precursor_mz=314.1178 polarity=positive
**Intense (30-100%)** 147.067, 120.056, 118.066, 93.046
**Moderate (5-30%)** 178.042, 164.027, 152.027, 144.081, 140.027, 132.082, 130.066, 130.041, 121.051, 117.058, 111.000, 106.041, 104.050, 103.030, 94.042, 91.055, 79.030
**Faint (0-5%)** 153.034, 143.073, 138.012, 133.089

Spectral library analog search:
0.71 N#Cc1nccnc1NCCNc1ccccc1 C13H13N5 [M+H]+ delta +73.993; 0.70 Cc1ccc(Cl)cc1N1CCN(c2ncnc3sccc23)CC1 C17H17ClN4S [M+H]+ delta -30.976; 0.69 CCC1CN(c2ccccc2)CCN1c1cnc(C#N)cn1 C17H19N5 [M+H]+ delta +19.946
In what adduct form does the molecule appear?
[M+H]+
Candidate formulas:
C11H24NO5PS (-2.4 ppm), C16H16ClN5 (+3.5 ppm), C10H18ClF2N5O2 (-3.8 ppm), C11H22ClFN3O2P (-5.4 ppm); 46 CHNOPSFCl formulas within 10 ppm
Top-ranked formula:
C16H16ClN5
Parent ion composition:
C16H17ClN5+
Note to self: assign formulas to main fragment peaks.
152.027 C8H7ClN+; 147.067 C7H7N4+; 140.027 C7H7ClN+; 130.041 C7H4N3+; 120.056 C6H6N3+; 118.066 C8H8N+; 117.058 C8H7N+; 111.000 C6H4Cl+
Which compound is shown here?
3-[4-(3-chlorophenyl)-2-methylpiperazin-1-yl]pyrazine-2-carbonitrile
Resolved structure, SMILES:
CC1CN(c2cccc(Cl)c2)CCN1c1nccnc1C#N
Instrument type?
Bruker timsTOF Pro 2
Energy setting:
60 eV
Collision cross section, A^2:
173.7
